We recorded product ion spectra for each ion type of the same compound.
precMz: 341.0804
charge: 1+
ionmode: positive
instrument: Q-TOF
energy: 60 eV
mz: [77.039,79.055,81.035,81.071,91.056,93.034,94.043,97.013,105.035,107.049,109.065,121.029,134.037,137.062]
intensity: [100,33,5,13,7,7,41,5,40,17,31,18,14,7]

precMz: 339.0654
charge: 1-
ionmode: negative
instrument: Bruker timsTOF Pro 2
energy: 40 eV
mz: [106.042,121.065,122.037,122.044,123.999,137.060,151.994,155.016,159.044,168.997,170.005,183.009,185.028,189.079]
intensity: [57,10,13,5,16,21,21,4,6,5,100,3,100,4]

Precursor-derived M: 340.0731 from 341.0804 as [M+H]+, 340.0727 from 339.0654 as [M-H]-.
Formula	C14H16N2O6S
Fragments	from the [M+H]+ precursor, 121.029 C7H5O2+; 109.065 C7H9O+; 105.035 C7H5O+; 79.055 C6H7+; 77.039 C6H5+
Smiles	CCc1oncc1NS(=O)(=O)c1ccc(OC)c(CC(=O)O)c1
